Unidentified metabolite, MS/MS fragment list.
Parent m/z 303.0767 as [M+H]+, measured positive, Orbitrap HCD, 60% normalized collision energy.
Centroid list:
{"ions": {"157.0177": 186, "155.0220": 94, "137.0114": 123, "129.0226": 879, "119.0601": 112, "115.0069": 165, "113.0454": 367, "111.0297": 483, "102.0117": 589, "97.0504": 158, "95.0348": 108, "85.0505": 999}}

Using [M+H]+, the arithmetic 303.0767 - 1.0073 gives 302.0694 Da for M.
Elemental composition C11H10N8OS (-1.3 ppm, RDBE 11), picked from 32 formulas within 5 ppm.
Subformula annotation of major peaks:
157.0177 C4H5N4OS+, loss of C7H6N4
129.0226 C3H5N4S+, loss of C8H6N4O
115.0069 C2H3N4S+, loss of C9H8N4O
113.0454 C3H5N4O+, loss of C8H6N4S
111.0297 C3H3N4O+, loss of C8H8N4S
97.0504 C3H5N4+, loss of C8H6N4OS
85.0505 C2H5N4+, loss of C9H6N4OS
Putative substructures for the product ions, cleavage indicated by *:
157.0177 *SCC(=O)Nc1ncn[nH]1
115.0069 *CSc1nnnn1*
113.0454 *C(=O)Nc1ncn[nH]1
111.0297 *C(=O)Nc1ncn[nH]1
Record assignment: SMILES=O=C(CSc1nnnn1-c1ccccc1)Nc1ncn[nH]1; formula=C11H10N8OS
